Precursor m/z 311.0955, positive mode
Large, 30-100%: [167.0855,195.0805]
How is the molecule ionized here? [M+H]+
What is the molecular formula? C16H14N4OS
Which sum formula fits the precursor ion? C16H15N4OS+
Exercise: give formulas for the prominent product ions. 195.0805 C14H11O+, 167.0855 C13H11+
Structural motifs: ketone; thioether; benzene ring
Give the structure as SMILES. Cn1nnnc1SC(C(=O)c1ccccc1)c1ccccc1
Instrument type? Orbitrap ID-X
Energy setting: NCE 20
